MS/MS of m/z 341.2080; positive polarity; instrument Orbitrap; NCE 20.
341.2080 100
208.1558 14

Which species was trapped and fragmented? [M+H]+. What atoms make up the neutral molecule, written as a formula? C18H24N6O. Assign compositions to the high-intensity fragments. 208.1558 C10H18N5+. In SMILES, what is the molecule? Cc1cccc(NC(=O)N2CCN(c3cnnc(N(C)C)c3)CC2)c1.
